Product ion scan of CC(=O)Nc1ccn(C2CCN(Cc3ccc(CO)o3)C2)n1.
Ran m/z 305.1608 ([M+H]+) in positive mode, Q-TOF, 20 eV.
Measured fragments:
83.050	95	C5H7O+
111.044	999	C6H7O2+
162.092	626	C10H12NO+
195.124	611	C9H15N4O+
287.150	225	C15H19N4O2+
305.160	129	C15H21N4O3+
